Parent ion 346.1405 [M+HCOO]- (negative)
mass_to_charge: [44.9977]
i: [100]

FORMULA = C16H19N3O3
SMILES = O=C(NCc1cccnc1-c1ccco1)NC1CCOCC1
INSTRUMENT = Orbitrap ID-X
COLLISION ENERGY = NCE 60%
